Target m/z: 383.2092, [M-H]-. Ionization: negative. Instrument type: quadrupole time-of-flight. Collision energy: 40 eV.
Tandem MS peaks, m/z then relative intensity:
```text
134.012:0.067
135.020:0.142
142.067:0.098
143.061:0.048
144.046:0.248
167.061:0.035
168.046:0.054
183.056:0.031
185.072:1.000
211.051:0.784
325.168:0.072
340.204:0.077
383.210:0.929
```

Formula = C21H28N4O3
Smiles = CCC1CN(C(=O)Nc2ccnc(Oc3ccccc3)c2)CCN1CC(C)O
Name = 3-ethyl-4-(2-hydroxypropyl)-N-(2-phenoxypyridin-4-yl)piperazine-1-carboxamide
